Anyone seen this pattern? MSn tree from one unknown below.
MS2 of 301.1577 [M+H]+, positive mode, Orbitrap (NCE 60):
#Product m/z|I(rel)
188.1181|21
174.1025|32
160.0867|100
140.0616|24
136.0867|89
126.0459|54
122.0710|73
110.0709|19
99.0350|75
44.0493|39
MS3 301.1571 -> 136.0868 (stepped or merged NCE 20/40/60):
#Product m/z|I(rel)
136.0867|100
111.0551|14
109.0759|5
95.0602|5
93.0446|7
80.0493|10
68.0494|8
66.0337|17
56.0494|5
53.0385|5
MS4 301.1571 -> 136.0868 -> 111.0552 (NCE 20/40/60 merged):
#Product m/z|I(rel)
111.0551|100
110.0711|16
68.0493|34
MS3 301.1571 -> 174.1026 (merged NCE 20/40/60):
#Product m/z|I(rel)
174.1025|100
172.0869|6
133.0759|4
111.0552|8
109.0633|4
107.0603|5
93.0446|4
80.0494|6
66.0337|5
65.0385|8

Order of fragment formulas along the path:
C15H18FN6+ -(C8H8FN3)-> C7H10N3+
C15H18FN6+ -(C5H6FN3)-> C10H12N3+
{"formula": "C15H17FN6", "smiles": "n1cncc(F)c1N1CC2CN(c3nccc(C)n3)CC2C1"}
